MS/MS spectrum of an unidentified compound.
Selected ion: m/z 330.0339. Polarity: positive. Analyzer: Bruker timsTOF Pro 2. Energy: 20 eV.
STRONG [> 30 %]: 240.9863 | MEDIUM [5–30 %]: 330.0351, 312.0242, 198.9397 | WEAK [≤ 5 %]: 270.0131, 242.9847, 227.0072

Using [M+H]+, the arithmetic 330.0339 - 1.0073 gives 329.0266 Da for M.
Elemental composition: C13H16BrNO4, +1.1 ppm, RDBE 6.
Identify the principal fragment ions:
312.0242 C13H15BrNO3+, loss of water (H2O)
240.9863 C10H10BrO2+, loss of C3H7NO2
198.9397 C7H4BrO2+, loss of C6H13NO2
Annotation: CC(C)Oc1cc(Br)cc(C(=O)NCCC(=O)O)c1, C13H16BrNO4
